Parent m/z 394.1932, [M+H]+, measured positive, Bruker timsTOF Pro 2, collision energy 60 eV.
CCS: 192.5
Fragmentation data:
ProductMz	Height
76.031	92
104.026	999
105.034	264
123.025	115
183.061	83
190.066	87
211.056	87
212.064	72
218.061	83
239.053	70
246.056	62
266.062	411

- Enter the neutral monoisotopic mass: 393.1853
- Ion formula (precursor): C23H25FN3O2+
- List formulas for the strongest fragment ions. 266.062 C16H9FNO2+, 246.056 C16H8NO2+, 105.034 C7H5O+
- Determine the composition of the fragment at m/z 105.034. C7H5O+
- Which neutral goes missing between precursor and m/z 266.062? C7H16N2
- Substructure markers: 105.034 = benzoyl
- MolecularFormula: C23H24FN3O2
- Double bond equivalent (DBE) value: 13
- Which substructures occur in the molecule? amide, secondary amine, benzene ring, piperidine, aryl fluoride
- Proposed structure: c1(C(=O)N2CCCC(CNC)C2)ccccc1-c1ncc(-c2ccccc2F)o1
